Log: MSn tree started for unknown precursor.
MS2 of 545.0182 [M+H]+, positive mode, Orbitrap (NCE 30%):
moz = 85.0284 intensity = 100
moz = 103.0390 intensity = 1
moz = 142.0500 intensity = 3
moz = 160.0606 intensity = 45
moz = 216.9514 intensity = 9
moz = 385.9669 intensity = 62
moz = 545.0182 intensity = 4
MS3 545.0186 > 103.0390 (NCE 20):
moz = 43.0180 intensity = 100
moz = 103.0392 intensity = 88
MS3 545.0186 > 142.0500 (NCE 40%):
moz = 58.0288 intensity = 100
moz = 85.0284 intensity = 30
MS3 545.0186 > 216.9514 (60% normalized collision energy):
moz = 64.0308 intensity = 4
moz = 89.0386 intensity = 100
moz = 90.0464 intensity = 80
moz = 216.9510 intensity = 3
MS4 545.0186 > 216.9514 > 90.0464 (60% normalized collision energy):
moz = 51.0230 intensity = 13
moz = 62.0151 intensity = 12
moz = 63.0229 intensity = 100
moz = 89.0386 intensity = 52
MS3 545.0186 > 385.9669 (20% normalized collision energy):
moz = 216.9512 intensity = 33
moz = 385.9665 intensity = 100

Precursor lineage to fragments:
C18H19ClIN6O4+ -(C14H12ClIN6O)-> C4H7O3+
C18H19ClIN6O4+ -(C12H11ClIN5O)-> C6H8NO3+
C18H19ClIN6O4+ -(C11H13ClN6O4)-> C7H6I+ -(I)-> C7H6+
formula	C18H18ClIN6O4
smiles	CNC(=O)C1OC(n2cnc3c(NCc4cccc(I)c4)nc(Cl)nc32)C(O)C1O
name	2-Cl-IB-Meca
